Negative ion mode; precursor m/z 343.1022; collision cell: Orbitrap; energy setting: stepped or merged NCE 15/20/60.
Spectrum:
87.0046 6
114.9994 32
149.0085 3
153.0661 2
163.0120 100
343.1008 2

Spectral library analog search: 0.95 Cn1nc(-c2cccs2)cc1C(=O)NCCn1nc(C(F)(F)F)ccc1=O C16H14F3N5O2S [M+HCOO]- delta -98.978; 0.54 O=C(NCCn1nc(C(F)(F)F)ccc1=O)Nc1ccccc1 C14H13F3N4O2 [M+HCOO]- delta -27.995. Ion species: [M-H]-. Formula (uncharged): C14H15F3N4O3. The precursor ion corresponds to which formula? C14H14F3N4O3-. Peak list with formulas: 163.0120 C5H2F3N2O-. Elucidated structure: c1(C)noc(C)c1CC(=O)NCCn1nc(C(F)(F)F)ccc1=O.
